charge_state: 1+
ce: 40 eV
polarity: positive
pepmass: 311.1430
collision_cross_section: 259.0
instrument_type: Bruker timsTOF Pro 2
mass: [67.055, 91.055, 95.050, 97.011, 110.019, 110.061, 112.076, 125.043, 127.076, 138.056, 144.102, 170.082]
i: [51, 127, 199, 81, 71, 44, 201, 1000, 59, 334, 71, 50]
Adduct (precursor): [M+H]+
Propose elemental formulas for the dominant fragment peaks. 138.056 C7H8NO2+; 125.043 C7H9S+; 112.076 C6H10NO+; 95.050 C6H7O+; 91.055 C7H7+
Name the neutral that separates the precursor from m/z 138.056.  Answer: C8H15NOS
Which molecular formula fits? C15H22N2O3S
Substance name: methyl (1S,3R)-3-({[(5-ethylthiophen-2-yl)methyl]carbamoyl}amino)cyclopentane-1-carboxylate
2D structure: CCc1ccc(CNC(=O)NC2CCC(C(=O)OC)C2)s1
